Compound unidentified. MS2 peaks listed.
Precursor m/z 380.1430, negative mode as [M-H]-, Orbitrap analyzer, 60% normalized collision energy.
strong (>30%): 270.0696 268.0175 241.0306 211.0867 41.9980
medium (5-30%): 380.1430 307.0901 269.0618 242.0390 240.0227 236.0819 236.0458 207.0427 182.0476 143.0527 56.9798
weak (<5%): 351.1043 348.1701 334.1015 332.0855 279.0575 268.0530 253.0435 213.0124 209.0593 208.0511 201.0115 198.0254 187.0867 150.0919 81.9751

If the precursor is [M-H]-, then M = 380.1430 + 1.0073 = 381.1503 Da.
47 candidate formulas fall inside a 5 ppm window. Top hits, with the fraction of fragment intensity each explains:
C11H21F2N9O2S -1.1 ppm, 95%
C21H23N3O2S -2.2 ppm, 100%
C14H28F4NO2PS -3.1 ppm, 96%
C21H23N3O2S explains the most fragment signal, so it is taken as the formula (-2.2 ppm, 12 rings plus double bonds).
What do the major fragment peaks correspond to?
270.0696 C14H12N3OS-, loss of C7H10O
268.0175 C13H6N3O2S-, loss of C8H16
211.0867 C13H11N2O-, loss of C8H11NOS
182.0476 C11H6N2O-, loss of C10H16NOS
41.9980 CNO-, loss of C20H22N2OS; cyanate
On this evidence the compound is N-(6-ETHYL-5-OXO-5,6-DIHYDROPYRIDO[2,3-B][1,5]BENZOTHIAZEPIN-9-YL)CYCLOHEXANECARBOXAMIDE (C21H23N3O2S), SMILES CCN1C(=O)c2cccnc2Sc2cc(NC(=O)C3CCCCC3)ccc21.
